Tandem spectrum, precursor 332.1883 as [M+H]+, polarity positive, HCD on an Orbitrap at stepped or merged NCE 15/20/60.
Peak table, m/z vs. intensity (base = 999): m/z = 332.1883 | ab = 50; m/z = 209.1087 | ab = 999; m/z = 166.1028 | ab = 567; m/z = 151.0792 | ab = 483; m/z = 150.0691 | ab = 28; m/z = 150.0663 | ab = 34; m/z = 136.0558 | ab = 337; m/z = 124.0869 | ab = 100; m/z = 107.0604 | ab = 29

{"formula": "C17H22FN5O", "smiles": "Cc1nccc(CNC(=O)NC(C)c2cc(F)ccc2N(C)C)n1"}
